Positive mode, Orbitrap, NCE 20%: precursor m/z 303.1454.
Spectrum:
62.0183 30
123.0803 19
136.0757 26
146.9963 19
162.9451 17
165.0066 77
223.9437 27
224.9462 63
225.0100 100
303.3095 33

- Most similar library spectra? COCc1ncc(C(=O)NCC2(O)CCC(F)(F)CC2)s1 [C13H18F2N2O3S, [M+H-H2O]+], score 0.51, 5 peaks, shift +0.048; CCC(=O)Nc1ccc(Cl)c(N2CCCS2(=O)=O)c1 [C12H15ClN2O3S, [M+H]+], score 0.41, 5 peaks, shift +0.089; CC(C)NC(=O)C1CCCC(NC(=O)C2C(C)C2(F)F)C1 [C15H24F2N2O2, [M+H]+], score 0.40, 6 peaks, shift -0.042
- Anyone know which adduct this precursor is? [M+H-H2O]+
- Formula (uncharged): C15H20N4O4
